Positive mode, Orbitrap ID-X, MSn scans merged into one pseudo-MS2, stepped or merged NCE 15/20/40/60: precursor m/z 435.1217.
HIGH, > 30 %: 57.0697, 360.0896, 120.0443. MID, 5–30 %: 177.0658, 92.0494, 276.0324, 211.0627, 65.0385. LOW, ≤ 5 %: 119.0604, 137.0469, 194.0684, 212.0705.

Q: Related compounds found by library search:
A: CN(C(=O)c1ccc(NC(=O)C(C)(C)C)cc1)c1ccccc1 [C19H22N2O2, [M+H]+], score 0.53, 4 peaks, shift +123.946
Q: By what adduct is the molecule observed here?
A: [M+H]+
Q: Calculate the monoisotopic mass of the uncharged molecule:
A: 434.1148
Q: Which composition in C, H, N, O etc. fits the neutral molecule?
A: C20H22N2O7S
Q: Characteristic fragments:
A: 57.0697 = butyl cation
Q: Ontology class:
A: Benzoic acids and derivatives
Q: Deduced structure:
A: CC(C)(C)C(=O)Oc1ccc(S(=O)(=O)Nc2ccccc2C(=O)NCC(=O)O)cc1
Q: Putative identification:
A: Sivelestat
